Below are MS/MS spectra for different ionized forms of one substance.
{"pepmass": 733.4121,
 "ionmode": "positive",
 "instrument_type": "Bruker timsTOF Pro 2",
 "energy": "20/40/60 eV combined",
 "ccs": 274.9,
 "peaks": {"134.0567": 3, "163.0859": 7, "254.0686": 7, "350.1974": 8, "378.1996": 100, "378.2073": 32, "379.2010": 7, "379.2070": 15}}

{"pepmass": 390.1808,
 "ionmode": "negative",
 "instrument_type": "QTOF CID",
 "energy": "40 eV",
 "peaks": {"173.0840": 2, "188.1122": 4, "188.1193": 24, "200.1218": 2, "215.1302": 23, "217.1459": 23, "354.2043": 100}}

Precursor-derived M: 355.2114 from 733.4121 as [2M+Na]+, 355.2114 from 390.1808 as [M+Cl]-.
{"formula": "C18H25N7O", "fragments": "from the [M+Cl]- precursor, 354.2043 C18H24N7O-, 217.1459 C12H17N4-, 215.1302 C12H15N4-, 188.1193 C11H14N3-", "smiles": "CCn1nnc(C)c1C(=O)N1CC(c2nc(C3CC3)n[nH]2)C(C2CC2)C1"}
